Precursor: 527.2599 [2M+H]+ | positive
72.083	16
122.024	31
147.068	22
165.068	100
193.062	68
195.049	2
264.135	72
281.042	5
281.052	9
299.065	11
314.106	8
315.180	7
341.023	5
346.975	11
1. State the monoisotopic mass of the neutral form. 263.1270
2. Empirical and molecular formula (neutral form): C13H17N3O3
3. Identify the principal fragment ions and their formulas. 264.135 C13H18N3O3+, 193.062 C9H9N2O3+, 165.068 C8H9N2O2+, 122.024 C6H4NO2+, 72.083 C4H10N+
4. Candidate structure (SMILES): CC(NC(=O)c1cncc(O)c1)C(=O)N1CCCC1
5. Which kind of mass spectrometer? Bruker timsTOF Pro 2
6. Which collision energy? 40 eV
7. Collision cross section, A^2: 265.0
